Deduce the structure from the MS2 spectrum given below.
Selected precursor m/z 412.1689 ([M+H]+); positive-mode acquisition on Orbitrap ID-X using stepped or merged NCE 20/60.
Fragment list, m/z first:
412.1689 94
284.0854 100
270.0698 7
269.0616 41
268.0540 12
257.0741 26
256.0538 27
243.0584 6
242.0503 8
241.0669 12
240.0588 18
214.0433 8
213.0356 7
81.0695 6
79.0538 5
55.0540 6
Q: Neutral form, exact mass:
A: 411.1617
Q: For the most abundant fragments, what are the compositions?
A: 284.0854 C15H14N3OS+; 268.0540 C14H10N3OS+; 257.0741 C14H13N2OS+; 256.0538 C13H10N3OS+; 240.0588 C13H10N3S+
Q: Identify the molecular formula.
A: C22H25N3O3S
Q: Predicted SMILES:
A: COc1ccc(-c2csc3ncnc(N4CCOCC5(CCOCC5)C4)c23)cc1
